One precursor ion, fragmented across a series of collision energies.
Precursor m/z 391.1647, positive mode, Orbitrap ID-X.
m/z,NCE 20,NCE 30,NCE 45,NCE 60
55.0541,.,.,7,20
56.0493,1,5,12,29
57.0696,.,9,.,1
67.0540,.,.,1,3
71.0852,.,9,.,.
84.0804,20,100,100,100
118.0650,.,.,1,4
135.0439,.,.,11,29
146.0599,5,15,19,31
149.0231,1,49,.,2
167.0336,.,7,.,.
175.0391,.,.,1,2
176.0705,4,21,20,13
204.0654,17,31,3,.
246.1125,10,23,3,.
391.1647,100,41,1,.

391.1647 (C23H23N2O4+) rules the low-energy spectrum, and 84.0804 (C5H10N+) rules the high-energy one.
Adduct: [M+H]+
Formula: C23H22N2O4
Smiles: O=C(Cc1ccc2c(c1)OCO2)N1CCC(Oc2cccc3cccnc23)CC1
